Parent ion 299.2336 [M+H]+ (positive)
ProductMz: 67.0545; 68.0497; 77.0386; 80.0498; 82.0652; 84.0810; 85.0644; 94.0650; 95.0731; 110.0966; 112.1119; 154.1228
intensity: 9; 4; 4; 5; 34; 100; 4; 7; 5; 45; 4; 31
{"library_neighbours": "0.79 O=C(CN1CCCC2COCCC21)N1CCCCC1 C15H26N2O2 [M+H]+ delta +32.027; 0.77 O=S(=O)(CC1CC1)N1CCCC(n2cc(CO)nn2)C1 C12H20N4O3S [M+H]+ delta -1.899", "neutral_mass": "298.2256", "formula": "C16H30N2O3", "fragments": "110.0966 C7H12N+; 84.0810 C5H10N+; 82.0652 C5H8N+", "diagnostic_ions": "84.0810 = tetrahydropyridinium (piperidine type)", "smiles": "CC(C)C(=O)NC1CCCN(CCOCC2CCCO2)C1", "instrument": "Bruker timsTOF Pro 2", "collision_energy": "60 eV", "ccs": "172.3"}
